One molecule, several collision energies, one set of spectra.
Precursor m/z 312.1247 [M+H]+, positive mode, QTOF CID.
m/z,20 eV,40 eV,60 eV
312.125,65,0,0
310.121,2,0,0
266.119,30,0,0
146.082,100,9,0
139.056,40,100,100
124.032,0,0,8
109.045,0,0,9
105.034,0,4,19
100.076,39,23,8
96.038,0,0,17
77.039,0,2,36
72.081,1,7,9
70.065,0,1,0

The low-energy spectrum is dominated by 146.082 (C6H12NO3+), the high-energy spectrum by 139.056 (C8H8FO+).
- What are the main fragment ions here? 266.119 C14H17FNO3+, 146.082 C6H12NO3+, 139.056 C8H8FO+, 105.034 C7H5O+, 100.076 C5H10NO+, 96.038 C6H5F+, 77.039 C6H5+
- Formula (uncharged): C15H18FNO5
- Canonical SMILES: C1(C(=O)O)CN(C(=O)Cc2ccc(OC)c(F)c2)CC(C)O1
